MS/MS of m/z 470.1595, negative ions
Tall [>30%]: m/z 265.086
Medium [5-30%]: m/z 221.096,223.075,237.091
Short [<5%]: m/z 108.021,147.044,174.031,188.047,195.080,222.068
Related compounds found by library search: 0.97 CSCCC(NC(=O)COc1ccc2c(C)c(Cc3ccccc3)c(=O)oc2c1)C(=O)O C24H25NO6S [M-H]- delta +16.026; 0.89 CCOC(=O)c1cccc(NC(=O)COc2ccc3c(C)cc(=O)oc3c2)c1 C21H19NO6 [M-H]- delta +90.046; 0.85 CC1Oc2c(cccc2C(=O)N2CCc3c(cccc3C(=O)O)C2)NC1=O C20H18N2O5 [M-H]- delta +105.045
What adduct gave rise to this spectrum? [M-H]-
Formula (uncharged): C28H25NO6
What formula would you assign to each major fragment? 265.086 C17H13O3-, 237.091 C16H13O2-, 223.075 C15H11O2-, 221.096 C16H13O-, 147.044 C9H7O2-
Number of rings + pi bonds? 17
Candidate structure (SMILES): Cc1c(Cc2ccccc2)c(=O)oc2cc(OCC(=O)NC(Cc3ccccc3)C(=O)O)ccc12
MS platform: Orbitrap ID-X
Collision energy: 60% (normalized)
